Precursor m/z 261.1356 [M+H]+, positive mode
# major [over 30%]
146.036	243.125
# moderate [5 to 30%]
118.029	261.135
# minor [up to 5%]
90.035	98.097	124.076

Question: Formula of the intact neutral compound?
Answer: C13H16N4O2
Question: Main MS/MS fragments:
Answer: 243.125 C13H15N4O+, 146.036 C7H4N3O+, 98.097 C6H12N+
Question: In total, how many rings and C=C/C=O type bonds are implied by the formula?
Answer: 8
Question: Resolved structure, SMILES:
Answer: CCC1(O)CCN(C(=O)c2ccc3[nH]nnc3c2)C1
Question: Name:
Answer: 1-(1H-1,2,3-benzotriazole-5-carbonyl)-3-ethylpyrrolidin-3-ol
Question: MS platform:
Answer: Bruker timsTOF Pro 2
Question: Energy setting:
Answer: 20 eV
Question: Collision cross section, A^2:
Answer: 162.8
